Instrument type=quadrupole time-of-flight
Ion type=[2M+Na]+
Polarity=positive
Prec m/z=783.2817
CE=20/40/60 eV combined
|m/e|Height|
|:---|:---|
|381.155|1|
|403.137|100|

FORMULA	C18H19F3N4O2
